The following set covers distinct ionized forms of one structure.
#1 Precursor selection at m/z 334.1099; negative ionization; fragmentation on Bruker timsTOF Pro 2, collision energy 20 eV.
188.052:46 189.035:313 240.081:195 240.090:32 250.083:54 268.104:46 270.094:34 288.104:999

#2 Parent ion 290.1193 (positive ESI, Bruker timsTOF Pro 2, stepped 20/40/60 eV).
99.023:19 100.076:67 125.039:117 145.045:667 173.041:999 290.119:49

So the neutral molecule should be 289.1117 from 334.1099 as [M+HCOO]-; 289.1120 from 290.1193 as [M+H]+.
Empirical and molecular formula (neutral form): C16H16FNO3
Assign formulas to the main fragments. from the [M+H]+ precursor, 173.041 C11H6FO+; 145.045 C10H6F+; 125.039 C10H5+; 100.076 C5H10NO+
Best-matching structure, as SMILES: O=C(c1ccc(F)c2ccccc12)N1CC(O)CC1CO
